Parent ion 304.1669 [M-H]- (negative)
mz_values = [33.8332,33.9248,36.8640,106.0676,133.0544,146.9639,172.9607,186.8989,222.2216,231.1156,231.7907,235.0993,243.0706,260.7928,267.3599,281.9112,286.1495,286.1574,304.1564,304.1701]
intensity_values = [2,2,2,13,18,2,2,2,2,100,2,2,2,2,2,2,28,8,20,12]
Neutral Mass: 305.1739
Formula: C16H23N3O3
Precursor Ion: C16H22N3O3-
Fragments: 286.1574 C16H20N3O2-; 231.1156 C13H15N2O2-; 133.0544 C8H7NO-; 106.0676 C7H8N-
Rdbe: 7
Smiles: C(C(=O)NC)C1(O)CCCN(C(=O)c2[nH]ccc2C2CC2)C1
Instrument: Bruker timsTOF Pro 2
Collision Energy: stepped 20/40/60 eV
Ccs: 182.8
